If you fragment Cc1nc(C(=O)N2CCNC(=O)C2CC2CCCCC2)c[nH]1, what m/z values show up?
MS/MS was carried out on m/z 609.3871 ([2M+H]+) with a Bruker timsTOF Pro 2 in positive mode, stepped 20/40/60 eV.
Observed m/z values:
Moderate:
152.083, 277.202, 109.040
Major:
305.197
CCS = 247.7
